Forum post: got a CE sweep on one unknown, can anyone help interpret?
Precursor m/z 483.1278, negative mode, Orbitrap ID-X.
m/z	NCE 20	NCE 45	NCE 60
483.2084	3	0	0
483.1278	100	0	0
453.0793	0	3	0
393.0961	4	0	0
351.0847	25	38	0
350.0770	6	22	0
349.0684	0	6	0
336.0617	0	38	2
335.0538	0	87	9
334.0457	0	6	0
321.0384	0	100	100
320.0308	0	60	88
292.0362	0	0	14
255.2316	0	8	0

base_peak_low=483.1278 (C25H23O10-); base_peak_high=321.0384 (C18H9O6-)
Determine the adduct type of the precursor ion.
[M-H]-
What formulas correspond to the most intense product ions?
351.0847 C20H15O6-, 350.0770 C20H14O6-, 336.0617 C19H12O6-, 335.0538 C19H11O6-, 321.0384 C18H9O6-, 292.0362 C17H8O5-
Predicted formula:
C25H24O10
Based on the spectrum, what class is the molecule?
Organic oxygen compounds > Organooxygen compounds > Carbohydrates and carbohydrate conjugates
Putative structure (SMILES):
COc1c(-c2ccc(O)cc2)cc(OC)c2c1oc1cc(O)c(OC3OC(CO)C(O)C3O)cc12
